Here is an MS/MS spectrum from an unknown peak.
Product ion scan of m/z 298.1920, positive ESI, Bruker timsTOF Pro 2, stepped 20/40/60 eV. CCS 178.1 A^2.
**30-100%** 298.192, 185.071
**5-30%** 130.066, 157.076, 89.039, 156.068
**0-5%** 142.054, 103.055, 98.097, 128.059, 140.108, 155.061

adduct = [M+H]+
formula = C18H23N3O
smiles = C1CN(C(=O)c2ccc(-n3cccn3)c(C)c2)CCC1(C)C
